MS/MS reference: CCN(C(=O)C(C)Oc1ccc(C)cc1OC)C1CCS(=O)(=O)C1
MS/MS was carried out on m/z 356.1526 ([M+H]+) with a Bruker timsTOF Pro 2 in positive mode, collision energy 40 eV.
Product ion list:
(91.0543,20) (C7H7+); (107.0496,57) (C7H7O+); (109.0651,46) (C7H9O+); (123.0443,26) (C7H7O2+); (135.0445,23) (C8H7O2+); (135.0809,32) (C9H11O+); (136.0524,100) (C8H8O2+); (138.0679,64) (C8H10O2+); (140.1074,20) (C8H14NO+); (150.0680,28) (C9H10O2+); (162.0591,27) (C6H12NO2S+); (165.0918,51) (C10H13O2+)
CCS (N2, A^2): 183.9
